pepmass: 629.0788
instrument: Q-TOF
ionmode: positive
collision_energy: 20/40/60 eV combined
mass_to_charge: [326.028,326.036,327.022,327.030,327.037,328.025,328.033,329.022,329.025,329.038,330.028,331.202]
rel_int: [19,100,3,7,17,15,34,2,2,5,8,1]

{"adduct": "[2M+Na]+", "neutral_mass": "303.0444", "formula": "C11H14ClN3O3S"}
